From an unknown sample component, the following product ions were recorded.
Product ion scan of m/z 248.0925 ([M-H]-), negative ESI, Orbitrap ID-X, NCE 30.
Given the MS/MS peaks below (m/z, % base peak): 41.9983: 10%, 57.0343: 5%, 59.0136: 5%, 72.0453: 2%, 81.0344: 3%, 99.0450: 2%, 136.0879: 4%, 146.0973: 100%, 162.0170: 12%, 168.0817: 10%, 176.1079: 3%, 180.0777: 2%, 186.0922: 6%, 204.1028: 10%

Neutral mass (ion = [M-H]-): 248.0925 + 1.0073 = 249.0998 Da.
Mass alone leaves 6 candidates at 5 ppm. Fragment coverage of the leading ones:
C11H17F2NOS -0.5 ppm, 71%
C13H15NO4 -1.3 ppm, 90%
C7H16N5O3P +2.8 ppm, 77%
Peak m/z 168.0817 is consistent with C12H10N-, a subformula of C13H15NO4 but not of C7H16N5O3P.
C13H15NO4 was retained as the molecular formula: -1.3 ppm, RDBE 7, best fragment agreement.
Diagnostic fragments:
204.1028 C12H14NO2-, loss of carbon dioxide (CO2)
186.0922 C12H12NO-, loss of CH2O3
168.0817 C12H10N-, loss of CH4O4
146.0973 C10H12N-, loss of C3H2O4
41.9983 CNO-, loss of C12H14O3; cyanate
The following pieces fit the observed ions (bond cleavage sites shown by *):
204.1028 *C1C(C)OCC(=O)N1Cc1ccccc1
Assigned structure CC1OCC(=O)N(Cc2ccccc2)C1C(=O)O; molecular formula C13H15NO4.
